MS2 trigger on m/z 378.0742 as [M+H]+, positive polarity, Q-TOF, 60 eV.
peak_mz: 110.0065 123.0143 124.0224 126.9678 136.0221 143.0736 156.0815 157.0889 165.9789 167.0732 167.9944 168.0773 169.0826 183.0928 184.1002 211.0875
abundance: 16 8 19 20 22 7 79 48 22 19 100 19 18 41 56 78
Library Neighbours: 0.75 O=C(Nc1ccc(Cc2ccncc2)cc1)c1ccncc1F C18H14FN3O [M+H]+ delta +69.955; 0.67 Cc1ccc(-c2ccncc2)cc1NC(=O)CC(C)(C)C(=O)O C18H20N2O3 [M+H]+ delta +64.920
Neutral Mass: 377.0657
Candidate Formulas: C19H11F4NO3 (-1.5 ppm), C20H15N3OS2 (+3.4 ppm), C12H16F4NO6P (+4.7 ppm), C15H7F4N7O (+5.6 ppm), C11H15N5O8S (+7.4 ppm); 153 CHNOPSFCl formulas within 10 ppm
Formula: C20H15N3OS2
Precursor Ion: C20H16N3OS2+
Fragments: 211.0875 C13H11N2O+, 167.9944 C7H6NS2+, 156.0815 C11H10N+
Groups: amide, benzene ring, pyridine, thiophene, thiazole
Smiles: c1(-c2ccc(C)c(NC(=O)c3cnc(-c4ccsc4)s3)c2)cccnc1
